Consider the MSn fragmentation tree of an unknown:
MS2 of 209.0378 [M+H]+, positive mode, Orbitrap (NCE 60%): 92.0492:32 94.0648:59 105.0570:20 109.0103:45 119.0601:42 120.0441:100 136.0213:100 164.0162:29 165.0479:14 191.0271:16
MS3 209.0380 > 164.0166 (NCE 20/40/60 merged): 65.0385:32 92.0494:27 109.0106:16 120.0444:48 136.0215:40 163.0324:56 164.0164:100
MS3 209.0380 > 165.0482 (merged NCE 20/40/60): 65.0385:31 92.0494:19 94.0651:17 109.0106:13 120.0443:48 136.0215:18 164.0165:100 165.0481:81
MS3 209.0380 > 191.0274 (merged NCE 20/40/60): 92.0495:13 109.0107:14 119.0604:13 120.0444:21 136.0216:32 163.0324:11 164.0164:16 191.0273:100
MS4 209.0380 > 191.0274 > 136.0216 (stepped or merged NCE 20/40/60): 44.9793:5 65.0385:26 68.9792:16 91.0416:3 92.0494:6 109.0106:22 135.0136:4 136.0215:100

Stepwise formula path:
C9H9N2O2S+ -(CH3NO)-> C8H6NOS+
C9H9N2O2S+ -(CO2)-> C8H9N2S+
C9H9N2O2S+ -(H2O)-> C9H7N2OS+ -(C2HNO)-> C7H6NS+
Formula: C9H8N2O2S. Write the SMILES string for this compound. O=C(O)c1c[nH]cc1-c1scnc1C.
